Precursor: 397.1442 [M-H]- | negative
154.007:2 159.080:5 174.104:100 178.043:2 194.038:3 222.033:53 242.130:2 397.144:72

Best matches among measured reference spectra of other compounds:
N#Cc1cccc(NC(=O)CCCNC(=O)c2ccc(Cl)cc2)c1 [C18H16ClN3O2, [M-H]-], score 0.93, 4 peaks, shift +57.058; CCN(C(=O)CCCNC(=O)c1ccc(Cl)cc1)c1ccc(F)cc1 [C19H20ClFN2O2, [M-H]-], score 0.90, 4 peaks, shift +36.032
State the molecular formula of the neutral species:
C21H23ClN4O2
Composition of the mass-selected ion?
C21H22ClN4O2-
Main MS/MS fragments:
222.033 C11H9ClNO2-, 194.038 C10H9ClNO-, 174.104 C10H12N3-
Annotated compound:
4-[(4-chlorophenyl)formamido]-N-[2-cyano-4-(dimethylamino)-5-methylphenyl]butanamide
Resolved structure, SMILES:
C(CCNC(=O)c1ccc(Cl)cc1)C(=O)Nc1cc(C)c(N(C)C)cc1C#N
Which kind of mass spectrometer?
Bruker timsTOF Pro 2
CE:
20 eV
Collision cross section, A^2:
200.0
